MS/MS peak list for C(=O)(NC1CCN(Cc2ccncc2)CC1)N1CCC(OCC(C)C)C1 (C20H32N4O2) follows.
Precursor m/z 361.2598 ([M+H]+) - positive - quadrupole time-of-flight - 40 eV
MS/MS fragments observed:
70.066:7[C4H8N+] 80.050:2[C5H6N+] 86.024:2 92.050:10[C6H6N+] 114.055:3[C5H8NO2+] 121.077:7[C7H9N2+] 139.087:4[C7H11N2O+] 144.139:10[C8H18NO+] 147.092:4[C9H11N2+] 170.118:3[C9H16NO2+] 173.108:10[C11H13N2+] 175.124:100[C11H15N2+] 190.098:3[C10H12N3O+] 218.130:96[C12H16N3O+]
